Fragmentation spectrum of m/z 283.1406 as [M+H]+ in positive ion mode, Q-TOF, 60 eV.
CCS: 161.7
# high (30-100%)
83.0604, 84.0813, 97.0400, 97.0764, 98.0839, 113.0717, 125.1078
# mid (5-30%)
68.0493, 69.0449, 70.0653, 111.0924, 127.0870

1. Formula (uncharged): C12H18N4O4
2. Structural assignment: Cc1noc(COCC(=O)N2CCCNC(=O)C2C)n1
